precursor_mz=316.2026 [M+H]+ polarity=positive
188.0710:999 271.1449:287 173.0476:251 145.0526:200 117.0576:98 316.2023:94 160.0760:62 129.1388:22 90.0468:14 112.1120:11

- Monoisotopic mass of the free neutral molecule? 315.1947
- Empirical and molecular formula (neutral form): C18H25N3O2
- Key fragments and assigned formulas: 271.1449 C16H19N2O2+, 188.0710 C11H10NO2+, 173.0476 C10H7NO2+
- Deduced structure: COc1ccc2[nH]c(C)c(C(=O)NCC(C3CC3)N(C)C)c2c1
- Instrument: Bruker timsTOF Pro 2
- Energy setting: 20/40/60 eV combined
- Collision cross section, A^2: 181.0
